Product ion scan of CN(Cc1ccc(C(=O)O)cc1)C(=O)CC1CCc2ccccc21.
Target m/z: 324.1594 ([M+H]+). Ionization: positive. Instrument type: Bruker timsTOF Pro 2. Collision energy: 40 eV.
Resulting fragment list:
{"masses": [117.0708, 135.0450, 107.0500, 115.0552, 91.0550], "heights": [100, 31, 14, 12, 5], "assignment": ["C9H9+", "C8H7O2+", "C7H7O+", "C9H7+", "C7H7+"]}
